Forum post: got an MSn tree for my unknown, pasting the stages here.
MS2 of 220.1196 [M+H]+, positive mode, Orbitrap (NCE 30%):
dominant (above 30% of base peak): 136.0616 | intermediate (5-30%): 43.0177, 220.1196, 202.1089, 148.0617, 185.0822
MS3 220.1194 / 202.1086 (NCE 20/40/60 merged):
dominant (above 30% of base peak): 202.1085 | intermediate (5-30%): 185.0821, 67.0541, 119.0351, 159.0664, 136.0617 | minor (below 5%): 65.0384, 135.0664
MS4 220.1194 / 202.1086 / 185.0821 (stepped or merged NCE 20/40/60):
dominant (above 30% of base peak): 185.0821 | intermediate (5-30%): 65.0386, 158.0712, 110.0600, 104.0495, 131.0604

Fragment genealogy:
C10H14N5O+, minus H2O gives C10H12N5+, minus H3N gives C10H9N4+
Which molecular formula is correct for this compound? C10H13N5O
Give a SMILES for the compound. CC(=CCNc1ncnc2nc[nH]c12)CO
State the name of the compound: trans-Zeatin
